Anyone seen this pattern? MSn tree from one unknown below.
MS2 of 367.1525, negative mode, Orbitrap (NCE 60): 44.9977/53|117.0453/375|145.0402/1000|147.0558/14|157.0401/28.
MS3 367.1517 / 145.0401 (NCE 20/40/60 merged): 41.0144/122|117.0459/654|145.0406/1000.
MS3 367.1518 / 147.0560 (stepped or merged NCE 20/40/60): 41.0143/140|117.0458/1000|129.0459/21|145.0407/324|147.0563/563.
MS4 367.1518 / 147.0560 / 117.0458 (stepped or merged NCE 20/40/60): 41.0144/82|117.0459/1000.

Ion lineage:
C18H19N6O3-, minus C10H14N4O2 gives C8H5N2O-
C18H19N6O3-, minus C10H12N4O2 gives C8H7N2O-, minus CH2O gives C7H5N2-
What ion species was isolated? [M-H]-
From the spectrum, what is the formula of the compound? C18H20N6O3
Report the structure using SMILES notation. O=C(C(O)C(O)c1nc2ccccc2[nH]1)N1CCN(c2ncccn2)CC1
